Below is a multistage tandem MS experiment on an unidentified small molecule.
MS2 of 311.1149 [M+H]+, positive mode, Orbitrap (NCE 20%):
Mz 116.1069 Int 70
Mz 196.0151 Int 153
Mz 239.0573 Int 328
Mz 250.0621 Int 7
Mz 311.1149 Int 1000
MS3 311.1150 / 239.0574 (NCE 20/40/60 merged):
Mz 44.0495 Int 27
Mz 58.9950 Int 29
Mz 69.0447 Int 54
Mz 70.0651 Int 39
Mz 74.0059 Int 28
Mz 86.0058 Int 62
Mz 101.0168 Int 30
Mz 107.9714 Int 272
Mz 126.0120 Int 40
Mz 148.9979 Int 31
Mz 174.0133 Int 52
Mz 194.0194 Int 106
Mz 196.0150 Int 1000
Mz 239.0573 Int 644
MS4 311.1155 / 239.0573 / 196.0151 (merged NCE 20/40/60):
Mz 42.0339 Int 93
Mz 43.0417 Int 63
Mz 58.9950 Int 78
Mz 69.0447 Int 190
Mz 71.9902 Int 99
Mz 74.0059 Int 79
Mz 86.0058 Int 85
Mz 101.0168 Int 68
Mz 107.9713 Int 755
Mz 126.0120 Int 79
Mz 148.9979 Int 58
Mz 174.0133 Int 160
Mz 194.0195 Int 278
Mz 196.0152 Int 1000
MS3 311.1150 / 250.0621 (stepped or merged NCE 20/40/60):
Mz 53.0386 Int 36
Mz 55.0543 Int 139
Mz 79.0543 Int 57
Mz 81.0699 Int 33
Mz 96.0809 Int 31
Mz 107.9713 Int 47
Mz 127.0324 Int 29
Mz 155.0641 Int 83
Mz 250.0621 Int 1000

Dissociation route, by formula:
C11H18F3N4OS+, minus C4H8O gives C7H10F3N4S+, minus C2H5N gives C5H5F3N3S+
C11H18F3N4OS+, minus C2H7NO gives C9H11F3N3S+
Which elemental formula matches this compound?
C11H17F3N4OS
Please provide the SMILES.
CC1(C)CN(CCNc2nc(C(F)(F)F)ns2)CCO1
